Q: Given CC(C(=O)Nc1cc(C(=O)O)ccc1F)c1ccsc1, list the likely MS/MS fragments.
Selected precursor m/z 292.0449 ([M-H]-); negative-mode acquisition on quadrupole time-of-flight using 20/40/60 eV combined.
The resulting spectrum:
110.042 10
118.030 8
213.025 2
228.050 100
248.056 22
272.039 15
292.045 26
